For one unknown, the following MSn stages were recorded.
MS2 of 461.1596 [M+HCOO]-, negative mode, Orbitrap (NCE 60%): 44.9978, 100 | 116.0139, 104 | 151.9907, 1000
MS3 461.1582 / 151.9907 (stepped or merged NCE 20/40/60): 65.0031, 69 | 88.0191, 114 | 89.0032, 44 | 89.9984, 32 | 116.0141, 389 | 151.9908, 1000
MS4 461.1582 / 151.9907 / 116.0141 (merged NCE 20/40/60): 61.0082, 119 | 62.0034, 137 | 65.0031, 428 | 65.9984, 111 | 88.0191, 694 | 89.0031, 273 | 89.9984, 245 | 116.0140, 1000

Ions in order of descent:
C22H26ClN4O5-, minus C15H23N3O4 gives C7H3ClNO-, minus ClH gives C7H2NO-
- Which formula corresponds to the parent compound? C21H25ClN4O3
- To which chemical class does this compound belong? Phenol ethers
- Compound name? Androgen receptor antagonist 1
- Structure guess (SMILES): C1(Oc2ccc(C#N)c(Cl)c2)C(C)(C)C(NC(=O)c2cnn(CCO)c2)C1(C)C
